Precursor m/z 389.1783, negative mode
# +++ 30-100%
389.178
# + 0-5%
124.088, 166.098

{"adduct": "[M-H]-", "candidate_formulas": "C23H23FN4O (0.0 ppm), C13H21F3N10O (+1.0 ppm), C12H28F2N6O4S (-1.3 ppm), C18H32ClN2O3P (+4.3 ppm), C17H33F3O2S2 (-4.7 ppm); 47 CHNOPSFCl formulas within 5 ppm", "formula": "C23H23FN4O", "smiles": "Cn1cc(CCNC(=O)CCc2c(-c3ccccc3)[nH]c3ccc(F)cc23)cn1", "instrument": "Orbitrap ID-X", "collision_energy": "NCE 20"}
